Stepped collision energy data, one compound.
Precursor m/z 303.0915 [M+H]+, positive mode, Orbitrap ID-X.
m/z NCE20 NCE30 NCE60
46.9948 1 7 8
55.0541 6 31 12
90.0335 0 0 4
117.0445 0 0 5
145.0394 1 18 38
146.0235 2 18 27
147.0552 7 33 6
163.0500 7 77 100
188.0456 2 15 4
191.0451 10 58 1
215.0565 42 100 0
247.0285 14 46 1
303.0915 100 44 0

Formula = C14H14N4O2S
Smiles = CCCCSc1nc(=O)c2nc3ccccc3c(=O)n2[nH]1
